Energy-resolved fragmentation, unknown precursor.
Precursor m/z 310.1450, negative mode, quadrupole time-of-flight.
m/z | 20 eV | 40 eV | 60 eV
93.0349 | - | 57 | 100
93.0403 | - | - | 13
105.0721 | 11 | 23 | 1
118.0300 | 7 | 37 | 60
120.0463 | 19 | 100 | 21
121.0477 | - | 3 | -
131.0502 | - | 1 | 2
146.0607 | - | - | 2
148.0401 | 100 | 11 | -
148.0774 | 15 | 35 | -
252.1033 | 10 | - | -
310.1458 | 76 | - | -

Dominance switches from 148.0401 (C8H6NO2-) to 93.0349 (C6H5O-) across the collision energy range.
- Selected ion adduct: [M-H]-
- For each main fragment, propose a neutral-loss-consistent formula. 148.0774 C9H10NO-; 148.0401 C8H6NO2-; 120.0463 C7H6NO-; 118.0300 C7H4NO-; 105.0721 C8H9-; 93.0349 C6H5O-
- Empirical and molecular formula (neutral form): C19H21NO3
- Canonical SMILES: Cc1ccccc1CC(=O)NC1c2ccccc2OCC1CO
